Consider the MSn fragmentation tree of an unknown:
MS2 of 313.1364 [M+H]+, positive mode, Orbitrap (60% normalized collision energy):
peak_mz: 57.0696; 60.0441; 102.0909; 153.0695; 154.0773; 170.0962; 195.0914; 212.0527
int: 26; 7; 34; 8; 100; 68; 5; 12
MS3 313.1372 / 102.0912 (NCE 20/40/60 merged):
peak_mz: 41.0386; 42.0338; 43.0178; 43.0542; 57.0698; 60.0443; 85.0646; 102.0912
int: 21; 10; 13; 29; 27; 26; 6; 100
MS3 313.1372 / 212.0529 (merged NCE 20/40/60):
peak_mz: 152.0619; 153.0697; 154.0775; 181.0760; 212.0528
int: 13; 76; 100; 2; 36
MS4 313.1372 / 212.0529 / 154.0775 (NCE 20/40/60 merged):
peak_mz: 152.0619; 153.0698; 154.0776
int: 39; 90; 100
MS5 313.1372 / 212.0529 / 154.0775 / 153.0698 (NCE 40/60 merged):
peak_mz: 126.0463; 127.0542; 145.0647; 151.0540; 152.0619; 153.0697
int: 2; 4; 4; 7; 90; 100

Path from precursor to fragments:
C18H21N2OS+, minus C13H9NS gives C5H12NO+
C18H21N2OS+, minus C5H11NO gives C13H10NS+, minus CNS gives C12H10+, minus H gives C12H9+
Question: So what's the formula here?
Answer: C18H20N2OS
Question: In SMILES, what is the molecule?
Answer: CC(C)CC(=O)NC(=S)Nc1ccc2c3c(cccc13)CC2
